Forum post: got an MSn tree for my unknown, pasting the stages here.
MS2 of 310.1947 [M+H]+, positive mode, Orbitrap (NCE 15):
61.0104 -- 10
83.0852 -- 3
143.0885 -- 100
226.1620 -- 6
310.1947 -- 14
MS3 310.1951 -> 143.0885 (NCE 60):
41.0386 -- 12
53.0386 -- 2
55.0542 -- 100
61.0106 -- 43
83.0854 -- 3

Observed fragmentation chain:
C16H28N3OS+ -(C8H13N3O)-> C8H15S+
{"formula": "C16H27N3OS", "smiles": "Cc1nc(C2(NCCSC3CCCCC3)CCCC2)no1"}
